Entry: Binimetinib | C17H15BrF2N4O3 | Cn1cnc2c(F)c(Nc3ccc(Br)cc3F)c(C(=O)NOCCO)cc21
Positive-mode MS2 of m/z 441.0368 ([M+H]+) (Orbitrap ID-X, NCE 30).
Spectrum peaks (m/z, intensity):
30-100%: m/z 378.9995 [C15H10BrF2N4O+], 285.0705, 165.0695
5-30%: m/z 441.0361 [C17H16BrF2N4O3+], 363.9871, 312.0000, 187.9503 [C6H4BrFN+], 180.0566 [C8H7FN3O+]
